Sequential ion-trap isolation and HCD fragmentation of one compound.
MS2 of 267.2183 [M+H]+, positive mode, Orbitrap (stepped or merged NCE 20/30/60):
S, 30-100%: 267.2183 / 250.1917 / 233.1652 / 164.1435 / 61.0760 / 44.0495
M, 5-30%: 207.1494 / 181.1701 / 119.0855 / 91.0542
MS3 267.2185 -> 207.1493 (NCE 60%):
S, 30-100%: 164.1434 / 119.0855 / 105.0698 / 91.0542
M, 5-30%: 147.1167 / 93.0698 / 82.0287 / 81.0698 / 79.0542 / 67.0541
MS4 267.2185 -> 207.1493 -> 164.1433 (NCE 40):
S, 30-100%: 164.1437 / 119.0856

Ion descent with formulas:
C14H27N4O+ -(C2H8N2)-> C12H19N2O+ -(CHNO)-> C11H18N+
{"formula": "C14H26N4O", "smiles": "NCCNC(=O)NCC1(N)C2CC3CC(C2)CC1C3"}
